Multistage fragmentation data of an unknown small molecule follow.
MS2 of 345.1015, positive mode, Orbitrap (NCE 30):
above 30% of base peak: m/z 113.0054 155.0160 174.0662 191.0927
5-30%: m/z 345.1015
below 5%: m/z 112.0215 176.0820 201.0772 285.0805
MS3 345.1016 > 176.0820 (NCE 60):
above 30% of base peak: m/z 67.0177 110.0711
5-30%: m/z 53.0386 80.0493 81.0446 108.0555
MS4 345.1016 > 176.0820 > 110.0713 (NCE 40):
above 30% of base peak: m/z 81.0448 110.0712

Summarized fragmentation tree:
C16H17N4O3S+ -(C7H7NO2S)-> C9H10N3O+
1. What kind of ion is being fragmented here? [M+H]+
2. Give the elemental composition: C16H16N4O3S
3. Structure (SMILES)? Cc1cc2ncc(C(=O)NC(CC(=O)O)c3cccs3)c(C)n2n1
